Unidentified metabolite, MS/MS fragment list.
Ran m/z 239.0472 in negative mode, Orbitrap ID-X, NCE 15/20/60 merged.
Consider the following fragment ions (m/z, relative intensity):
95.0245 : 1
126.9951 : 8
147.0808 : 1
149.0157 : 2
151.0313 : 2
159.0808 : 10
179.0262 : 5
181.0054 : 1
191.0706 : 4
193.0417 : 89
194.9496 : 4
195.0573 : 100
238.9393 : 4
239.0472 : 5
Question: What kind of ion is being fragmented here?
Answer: [M-H]-
Question: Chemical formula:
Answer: C12H13ClO3
Question: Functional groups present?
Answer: carboxylic acid; benzene ring; aryl chloride
Question: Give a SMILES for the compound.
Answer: O=C(O)C1(c2ccc(Cl)cc2)CCOCC1
